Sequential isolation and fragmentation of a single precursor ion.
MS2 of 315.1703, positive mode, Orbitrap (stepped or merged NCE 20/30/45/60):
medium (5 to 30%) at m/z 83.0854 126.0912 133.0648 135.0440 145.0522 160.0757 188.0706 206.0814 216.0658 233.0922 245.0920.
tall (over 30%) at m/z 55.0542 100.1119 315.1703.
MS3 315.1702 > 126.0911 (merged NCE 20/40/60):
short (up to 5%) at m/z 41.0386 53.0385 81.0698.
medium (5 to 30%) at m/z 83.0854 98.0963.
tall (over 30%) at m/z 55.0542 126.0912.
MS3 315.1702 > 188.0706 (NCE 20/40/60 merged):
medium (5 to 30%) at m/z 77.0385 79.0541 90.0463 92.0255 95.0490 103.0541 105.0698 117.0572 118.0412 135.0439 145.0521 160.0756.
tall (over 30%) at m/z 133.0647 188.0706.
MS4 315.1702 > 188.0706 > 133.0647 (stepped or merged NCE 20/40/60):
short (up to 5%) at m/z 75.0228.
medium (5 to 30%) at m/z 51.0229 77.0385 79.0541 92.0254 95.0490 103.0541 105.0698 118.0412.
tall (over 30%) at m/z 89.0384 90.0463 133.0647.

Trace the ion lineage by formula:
C18H23N2O3+ -(C11H11NO2)-> C7H12NO+
C18H23N2O3+ -(C7H13NO)-> C11H10NO2+ -(C2HNO)-> C9H9O+
- PRECURSOR_TYPE: [M+H]+
- What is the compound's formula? C18H22N2O3
- Any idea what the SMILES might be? COc1cccc(-c2cc(CC(=O)N3CCCCC3C)no2)c1
